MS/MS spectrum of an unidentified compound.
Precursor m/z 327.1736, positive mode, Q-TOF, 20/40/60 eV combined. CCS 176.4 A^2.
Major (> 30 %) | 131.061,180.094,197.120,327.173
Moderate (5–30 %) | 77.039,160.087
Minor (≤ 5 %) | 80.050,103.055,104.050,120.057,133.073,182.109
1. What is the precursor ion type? [M+H]+
2. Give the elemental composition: C17H19FN6
3. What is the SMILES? FC1CC(CNCc2cccc3cn[nH]c23)N(c2cccnn2)C1
4. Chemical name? {[(2S,4S)-4-fluoro-1-(pyridazin-3-yl)pyrrolidin-2-yl]methyl}[(1H-indazol-7-yl)methyl]amine
